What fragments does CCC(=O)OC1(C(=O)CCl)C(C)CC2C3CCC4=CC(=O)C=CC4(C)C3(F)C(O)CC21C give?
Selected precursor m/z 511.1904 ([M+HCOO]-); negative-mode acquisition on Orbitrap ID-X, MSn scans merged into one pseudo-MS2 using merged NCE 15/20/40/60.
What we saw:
#;m/z;intensidad
1;44.998;1000
2;73.029;26
3;121.066;26
4;429.207;195
5;445.178;38
6;465.184;149
7;511.189;188
